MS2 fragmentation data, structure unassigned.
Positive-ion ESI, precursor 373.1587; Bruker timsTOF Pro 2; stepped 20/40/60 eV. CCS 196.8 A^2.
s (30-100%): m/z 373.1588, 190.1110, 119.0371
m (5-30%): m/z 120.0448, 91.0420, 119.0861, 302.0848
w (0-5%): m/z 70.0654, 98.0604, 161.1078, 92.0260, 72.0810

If [M+H]+ is correct, the neutral compound is 373.1587 - 1.0073 = 372.1514 Da.
Only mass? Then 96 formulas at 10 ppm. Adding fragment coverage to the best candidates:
C13H24N8OS2 -0.1 ppm, 100%
C20H22ClFN4 -0.7 ppm, 100%
C20H24N2O3S +1.8 ppm, 100%
C12H20N8O6 +2.3 ppm, 100%
Candidates C20H24N2O3S and C12H20N8O6 explain the spectrum equally; C20H24N2O3S is correct (+1.8 ppm, RDBE 10).
With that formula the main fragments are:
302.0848 C16H16NO3S+, loss of pyrrolidine (C4H9N)
190.1110 C11H14N2O+, loss of C9H11O2S
120.0448 C7H6NO+, loss of C13H19NO2S
119.0861 C9H11+, loss of C11H14N2O3S
119.0371 C7H5NO+, loss of C13H20NO2S
91.0420 C6H5N+, loss of C14H20NO3S
70.0654 C4H8N+, loss of C16H17NO3S; pyrrolinium (proline/pyrrolidine immonium)
Observed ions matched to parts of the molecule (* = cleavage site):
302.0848 *C(=O)c1ccc(NS(=O)(=O)c2c(C)cc(C)cc2C)cc1
190.1110 *Nc1ccc(C(=O)N2CCCC2)cc1
120.0448 *Nc1ccc(C(*)=O)cc1
119.0861 *c1c(C)cc(C)cc1C
The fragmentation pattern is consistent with Cc1cc(C)c(S(=O)(=O)Nc2ccc(C(=O)N3CCCC3)cc2)c(C)c1, formula C20H24N2O3S.
